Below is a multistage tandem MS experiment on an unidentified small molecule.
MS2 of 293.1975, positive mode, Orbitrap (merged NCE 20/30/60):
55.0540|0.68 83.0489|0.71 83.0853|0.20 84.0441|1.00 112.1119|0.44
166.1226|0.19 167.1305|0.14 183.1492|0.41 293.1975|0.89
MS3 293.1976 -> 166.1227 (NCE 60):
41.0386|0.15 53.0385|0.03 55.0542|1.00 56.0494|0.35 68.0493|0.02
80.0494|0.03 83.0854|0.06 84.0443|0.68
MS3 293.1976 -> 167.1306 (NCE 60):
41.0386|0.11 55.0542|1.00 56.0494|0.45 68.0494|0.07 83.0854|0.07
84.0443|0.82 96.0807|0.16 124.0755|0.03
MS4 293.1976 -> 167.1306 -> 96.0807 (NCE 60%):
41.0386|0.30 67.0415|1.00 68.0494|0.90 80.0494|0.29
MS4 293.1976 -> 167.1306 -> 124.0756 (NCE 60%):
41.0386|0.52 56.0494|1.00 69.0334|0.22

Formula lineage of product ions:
C15H25N4O2+ -(C5H9N3O)-> C10H16NO+
C15H25N4O2+ -(C5H8N3O)-> C10H17NO+ -(C4H7O)-> C6H10N+
C15H25N4O2+ -(C5H8N3O)-> C10H17NO+ -(C3H7)-> C7H10NO+
Which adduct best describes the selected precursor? [M+H]+. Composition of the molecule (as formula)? C15H24N4O2. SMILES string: O=C1C(n2cc(CCCO)nn2)CCN1C1CCCCC1.
